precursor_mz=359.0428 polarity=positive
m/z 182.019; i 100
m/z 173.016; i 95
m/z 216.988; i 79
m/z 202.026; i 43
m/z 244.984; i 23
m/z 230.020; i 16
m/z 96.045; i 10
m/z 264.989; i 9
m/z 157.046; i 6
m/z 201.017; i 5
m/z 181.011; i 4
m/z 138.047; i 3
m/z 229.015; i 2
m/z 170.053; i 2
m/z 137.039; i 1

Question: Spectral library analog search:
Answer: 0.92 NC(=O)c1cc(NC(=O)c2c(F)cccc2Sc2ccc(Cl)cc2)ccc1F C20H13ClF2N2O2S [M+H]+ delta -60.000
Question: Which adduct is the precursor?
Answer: [M+H]+
Question: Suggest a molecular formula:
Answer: C18H12ClFN2OS
Question: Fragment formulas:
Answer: 264.989 C13H7ClFOS+; 244.984 C13H6ClOS+; 201.017 C12H6FS+
Question: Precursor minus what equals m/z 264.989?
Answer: C5H6N2
Question: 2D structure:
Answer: O=C(Nc1ccncc1)c1c(F)cccc1Sc1ccc(Cl)cc1
Question: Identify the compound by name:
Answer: 2-[(4-chlorophenyl)sulfanyl]-6-fluoro-N-(pyridin-4-yl)benzamide
Question: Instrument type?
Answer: Bruker timsTOF Pro 2
Question: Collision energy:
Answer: 60 eV
Question: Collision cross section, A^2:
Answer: 179.6
